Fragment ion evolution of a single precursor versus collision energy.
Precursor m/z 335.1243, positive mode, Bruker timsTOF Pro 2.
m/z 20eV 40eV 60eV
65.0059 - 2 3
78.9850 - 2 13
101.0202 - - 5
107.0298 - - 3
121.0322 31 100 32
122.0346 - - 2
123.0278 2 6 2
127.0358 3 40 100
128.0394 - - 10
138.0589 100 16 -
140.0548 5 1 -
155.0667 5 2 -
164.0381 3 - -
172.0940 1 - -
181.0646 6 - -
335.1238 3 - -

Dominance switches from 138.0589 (C4H12NO2S+) to 127.0358 (C7H5F2+) across the collision energy range.
adduct	[M+H]+
fragments	138.0589 C4H12NO2S+; 127.0358 C7H5F2+; 121.0322 C4H9O2S+; 78.9850 CH3O2S+
formula	C14H20F2N2O3S
smiles	CCC(NC(=O)NCCCS(C)(=O)=O)c1cc(F)ccc1F
